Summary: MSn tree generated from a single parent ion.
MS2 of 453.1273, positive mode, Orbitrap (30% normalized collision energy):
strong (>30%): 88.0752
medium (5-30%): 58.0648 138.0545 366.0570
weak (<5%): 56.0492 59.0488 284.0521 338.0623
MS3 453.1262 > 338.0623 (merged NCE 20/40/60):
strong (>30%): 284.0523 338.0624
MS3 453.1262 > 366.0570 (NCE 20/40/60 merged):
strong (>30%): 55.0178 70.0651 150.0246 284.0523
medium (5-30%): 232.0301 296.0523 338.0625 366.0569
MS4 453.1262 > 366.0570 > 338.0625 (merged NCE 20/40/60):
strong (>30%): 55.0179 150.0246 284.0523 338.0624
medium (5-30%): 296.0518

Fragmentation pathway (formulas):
C19H25N4O5S2+ -(C5H9NO2)-> C14H16N3O3S2+
C19H25N4O5S2+ -(C4H9NO)-> C15H16N3O4S2+ -(CO)-> C14H16N3O3S2+
Question: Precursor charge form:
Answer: [M+H]+
Question: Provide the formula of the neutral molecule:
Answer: C19H24N4O5S2
Question: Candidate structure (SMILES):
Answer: COCCN1CC(C(=O)Nc2nc3ccc(S(=O)(=O)N4CCCC4)cc3s2)CC1=O
